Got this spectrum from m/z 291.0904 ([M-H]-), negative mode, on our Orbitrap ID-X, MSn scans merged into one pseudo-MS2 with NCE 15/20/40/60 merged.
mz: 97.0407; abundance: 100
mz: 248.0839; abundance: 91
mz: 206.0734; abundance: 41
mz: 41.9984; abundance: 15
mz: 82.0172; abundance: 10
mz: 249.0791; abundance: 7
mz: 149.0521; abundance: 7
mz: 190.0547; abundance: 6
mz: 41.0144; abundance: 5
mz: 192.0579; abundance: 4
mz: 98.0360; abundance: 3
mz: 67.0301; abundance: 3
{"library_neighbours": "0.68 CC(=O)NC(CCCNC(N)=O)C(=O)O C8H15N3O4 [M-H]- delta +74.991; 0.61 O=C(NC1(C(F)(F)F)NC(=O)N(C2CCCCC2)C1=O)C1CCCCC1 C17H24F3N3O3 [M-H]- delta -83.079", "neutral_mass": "292.0972", "formula": "C13H13FN4O3", "rdbe": "9", "smiles": "Cc1cc(NC(=O)CNc2ccc(F)c(C(N)=O)c2)no1"}
